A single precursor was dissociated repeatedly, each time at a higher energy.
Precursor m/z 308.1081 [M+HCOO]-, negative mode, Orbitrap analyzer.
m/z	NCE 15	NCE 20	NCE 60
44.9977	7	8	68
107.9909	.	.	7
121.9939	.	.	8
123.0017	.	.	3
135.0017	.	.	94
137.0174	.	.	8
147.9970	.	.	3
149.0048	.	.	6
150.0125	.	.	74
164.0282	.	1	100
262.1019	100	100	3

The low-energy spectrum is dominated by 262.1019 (C13H16N3OS-), the high-energy spectrum by 164.0282 (C7H6N3S-).
Write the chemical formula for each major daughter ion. 262.1019 C13H16N3OS-; 164.0282 C7H6N3S-; 150.0125 C6H4N3S-; 135.0017 C6H3N2S-
Give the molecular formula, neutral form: C13H17N3OS
Structural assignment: C1(O)(CNc2ncnc3sccc23)CCCCC1
